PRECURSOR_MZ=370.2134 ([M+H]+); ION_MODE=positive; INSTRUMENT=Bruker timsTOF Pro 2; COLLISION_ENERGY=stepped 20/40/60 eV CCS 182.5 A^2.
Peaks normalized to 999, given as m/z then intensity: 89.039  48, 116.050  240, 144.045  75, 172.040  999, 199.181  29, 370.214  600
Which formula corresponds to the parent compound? C21H27N3O3. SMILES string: CC1CN(C2CCN(C(=O)c3cccc4ccc(O)nc34)CC2)CC(C)O1.
